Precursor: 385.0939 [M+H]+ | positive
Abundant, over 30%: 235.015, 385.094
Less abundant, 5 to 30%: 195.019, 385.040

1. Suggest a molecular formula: C20H17ClN2O4
2. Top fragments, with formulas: 235.015 C12H8ClO3+
3. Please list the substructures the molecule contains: amide; methoxy; benzene ring; aryl chloride
4. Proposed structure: COc1cc(Cl)cc2c1OC=CC(C(=O)Nc1ccc(NC(C)=O)cc1)=C2
5. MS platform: Orbitrap ID-X
6. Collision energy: NCE 20
